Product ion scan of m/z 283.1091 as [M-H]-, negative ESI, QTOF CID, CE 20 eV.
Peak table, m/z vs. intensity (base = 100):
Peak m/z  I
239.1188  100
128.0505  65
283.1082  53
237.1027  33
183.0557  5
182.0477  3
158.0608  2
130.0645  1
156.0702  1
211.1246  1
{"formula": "C16H16N2O3", "smiles": "O=C(NC(CC1CC1)C(=O)O)c1cccc2cnccc12", "name": "3-cyclopropyl-2-[(isoquinolin-5-yl)formamido]propanoic acid"}
